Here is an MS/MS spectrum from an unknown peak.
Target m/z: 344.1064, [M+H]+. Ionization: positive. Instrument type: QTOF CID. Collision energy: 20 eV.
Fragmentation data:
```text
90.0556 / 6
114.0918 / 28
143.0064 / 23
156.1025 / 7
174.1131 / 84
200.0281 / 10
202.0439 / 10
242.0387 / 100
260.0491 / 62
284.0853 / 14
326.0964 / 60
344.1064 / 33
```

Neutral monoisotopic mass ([M+H]+): 344.1064 - 1.0073 = 343.0991 Da
Got 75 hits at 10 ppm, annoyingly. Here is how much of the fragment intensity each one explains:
C16H19ClFNO4 +1.3 ppm, 100%
C15H19FNO5P +1.9 ppm, 100%
C9H21N5O5S2 +2.1 ppm, 100%
C9H21N5O5S2 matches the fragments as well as C16H19ClFNO4; still, the formula is C16H19ClFNO4 (+1.3 ppm, RDBE 7).
The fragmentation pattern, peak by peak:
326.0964 C16H18ClFNO3+, loss of water (H2O)
260.0491 C11H12ClFNO3+, loss of C5H8O
242.0387 C11H10ClFNO2+, loss of C5H10O2
174.1131 C8H16NO3+, loss of C8H4ClFO
114.0918 C6H12NO+, loss of C10H8ClFO3
Proposed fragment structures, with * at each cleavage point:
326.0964 *C(=O)CCN(C(=O)Cc1c(F)cccc1Cl)C1CCOCC1
260.0491 *N(CCC(=O)O)C(=O)Cc1c(F)cccc1Cl
242.0387 *C(=O)CCN(*)C(=O)Cc1c(F)cccc1Cl
174.1131 *N(CCC(=O)O)C1CCOCC1
Formula C16H19ClFNO4 - structure O=C(O)CCN(C(=O)Cc1c(F)cccc1Cl)C1CCOCC1.
